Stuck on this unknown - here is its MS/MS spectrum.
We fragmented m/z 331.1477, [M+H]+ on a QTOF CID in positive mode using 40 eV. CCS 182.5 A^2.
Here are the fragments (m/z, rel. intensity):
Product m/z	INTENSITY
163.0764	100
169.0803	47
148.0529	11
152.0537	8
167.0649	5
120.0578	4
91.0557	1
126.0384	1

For [M+H]+ the neutral molecule weighs 331.1477 - 1.0073 = 330.1404.
Elemental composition C18H22N2O2S (+0.7 ppm, RDBE 9), picked from 58 formulas within 10 ppm.
Observed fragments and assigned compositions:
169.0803 C8H13N2S+, loss of C10H10O2
167.0649 C8H11N2S+, loss of C10H12O2
163.0764 C10H11O2+, loss of C8H12N2S
152.0537 C8H10NS+, loss of C10H13NO2
148.0529 C9H8O2+, loss of C9H15N2S
Substructure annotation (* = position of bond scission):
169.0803 *N1CCC(c2nccs2)CC1
167.0649 *N1CCC(c2nccs2)CC1
163.0764 *C(=O)c1ccc(C(C)C)cc1O
152.0537 *CCC(CC*)c1nccs1
Structure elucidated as CC(C)c1ccc(C(=O)N2CCC(c3nccs3)CC2)c(O)c1; its formula is C18H22N2O2S.
